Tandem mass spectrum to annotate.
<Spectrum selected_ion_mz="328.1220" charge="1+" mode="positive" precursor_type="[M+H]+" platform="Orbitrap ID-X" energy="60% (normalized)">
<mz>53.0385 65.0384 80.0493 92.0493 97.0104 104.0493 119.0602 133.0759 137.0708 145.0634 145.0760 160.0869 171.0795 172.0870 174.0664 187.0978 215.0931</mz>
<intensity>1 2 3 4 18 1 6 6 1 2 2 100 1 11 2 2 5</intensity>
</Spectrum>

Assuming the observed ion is [M+H]+, M is 328.1220 - 1.0073 = 327.1147 Da.
Entry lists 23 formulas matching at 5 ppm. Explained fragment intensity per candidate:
C13H15F2N5O3 +1.3 ppm, 89%
C16H17N5OS -2.0 ppm, 100%
C8H19ClFN9S -2.9 ppm, 92%
C16H14FN5O2 +4.8 ppm, 89%
Formula C16H17N5OS matches the most product ion signal (-2.0 ppm, 11 rings plus double bonds).
Reading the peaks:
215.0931 C11H11N4O+, loss of C5H7NS
172.0870 C10H10N3+, loss of C6H8N2OS
160.0869 C9H10N3+, loss of C7H8N2OS
97.0104 C5H5S+, loss of C11H13N5O
Bond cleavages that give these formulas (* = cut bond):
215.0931 *C(=O)N1CCc2c(cnc3cc(C)nn23)C1
172.0870 *CCc1c(C*)cnc2cc(C)nn12
97.0104 *Cc1cccs1
The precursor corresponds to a C16H17N5OS species with structure Cc1cc2ncc3c(n2n1)CCN(C(=O)NCc1cccs1)C3.
